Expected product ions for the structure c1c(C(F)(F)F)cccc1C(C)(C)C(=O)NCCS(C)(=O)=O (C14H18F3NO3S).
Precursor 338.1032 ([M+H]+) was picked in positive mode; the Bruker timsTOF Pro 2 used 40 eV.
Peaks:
159.0420 [100] / 187.0734 [92] / 124.0431 [12] / 107.0161 [3]
Collision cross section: 171.7
